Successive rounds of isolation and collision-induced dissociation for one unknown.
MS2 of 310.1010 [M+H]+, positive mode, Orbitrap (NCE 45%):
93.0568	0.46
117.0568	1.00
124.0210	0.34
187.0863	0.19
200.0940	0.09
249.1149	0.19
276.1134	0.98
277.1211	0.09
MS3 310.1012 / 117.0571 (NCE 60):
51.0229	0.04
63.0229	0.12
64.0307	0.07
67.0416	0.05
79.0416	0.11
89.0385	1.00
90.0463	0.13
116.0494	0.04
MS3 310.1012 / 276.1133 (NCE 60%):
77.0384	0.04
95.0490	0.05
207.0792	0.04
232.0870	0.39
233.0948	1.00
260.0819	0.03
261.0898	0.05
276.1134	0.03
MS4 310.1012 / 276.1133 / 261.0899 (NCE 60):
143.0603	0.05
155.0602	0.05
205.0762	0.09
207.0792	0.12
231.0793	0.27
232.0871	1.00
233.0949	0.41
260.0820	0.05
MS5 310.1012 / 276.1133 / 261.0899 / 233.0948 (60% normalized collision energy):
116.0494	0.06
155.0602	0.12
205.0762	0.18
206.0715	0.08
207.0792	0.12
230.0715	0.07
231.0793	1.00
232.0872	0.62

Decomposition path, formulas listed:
C17H16N3OS+, minus H2S gives C17H14N3O+, minus CH3 gives C16H11N3O+, minus CO gives C15H11N3+
Question: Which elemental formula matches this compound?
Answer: C17H15N3OS
Question: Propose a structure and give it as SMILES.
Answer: COc1cccc(-c2ccc(SCc3ccncc3)nn2)c1
